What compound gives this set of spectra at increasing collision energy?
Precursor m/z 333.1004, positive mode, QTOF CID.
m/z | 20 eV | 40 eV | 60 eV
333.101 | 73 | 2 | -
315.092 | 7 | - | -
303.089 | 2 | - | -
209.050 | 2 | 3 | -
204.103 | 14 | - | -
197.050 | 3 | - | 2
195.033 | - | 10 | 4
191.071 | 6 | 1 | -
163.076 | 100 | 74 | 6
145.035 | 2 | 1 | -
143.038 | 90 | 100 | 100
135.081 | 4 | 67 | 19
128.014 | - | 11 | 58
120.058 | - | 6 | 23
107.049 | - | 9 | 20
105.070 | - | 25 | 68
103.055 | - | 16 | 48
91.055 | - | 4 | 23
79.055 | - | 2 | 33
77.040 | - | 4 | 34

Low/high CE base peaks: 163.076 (C10H11O2+) / 143.038 (C6H8ClN2+).
Question: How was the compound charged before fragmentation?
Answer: [M+H]+
Question: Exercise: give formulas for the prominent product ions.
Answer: 204.103 C12H14NO2+; 163.076 C10H11O2+; 143.038 C6H8ClN2+; 135.081 C9H11O+; 128.014 C8H2NO+; 107.049 C7H7O+; 105.070 C8H9+; 103.055 C8H7+
Question: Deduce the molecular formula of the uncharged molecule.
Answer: C17H17ClN2O3
Question: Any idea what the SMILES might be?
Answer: COc1ccc2c(c1)CC(C(=O)N(C)c1ccc(Cl)cn1)CO2
Question: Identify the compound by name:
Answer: N-(5-chloropyridin-2-yl)-6-methoxy-N-methyl-3,4-dihydro-2H-1-benzopyran-3-carboxamide
